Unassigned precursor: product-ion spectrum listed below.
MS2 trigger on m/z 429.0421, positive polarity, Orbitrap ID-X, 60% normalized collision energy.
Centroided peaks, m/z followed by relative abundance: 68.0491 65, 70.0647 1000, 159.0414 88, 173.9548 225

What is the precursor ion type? [M+H]+. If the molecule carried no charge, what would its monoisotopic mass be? 428.0347. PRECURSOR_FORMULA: C18H17BrF3N2O2+. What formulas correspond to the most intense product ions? 173.9548 C5H5BrNO+; 159.0414 C8H6F3+; 70.0647 C4H8N+. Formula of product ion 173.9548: C5H5BrNO+. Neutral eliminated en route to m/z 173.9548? C13H12F3NO. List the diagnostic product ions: 70.0647 = pyrrolinium (proline/pyrrolidine immonium). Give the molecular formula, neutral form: C18H16BrF3N2O2. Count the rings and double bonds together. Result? 10. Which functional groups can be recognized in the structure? amide; benzene ring; pyridine; pyrrolidine; trifluoromethyl; aryl bromide. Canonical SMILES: O=C(Cc1cccc(C(F)(F)F)c1)N1CCC(Oc2ccc(Br)cn2)C1.
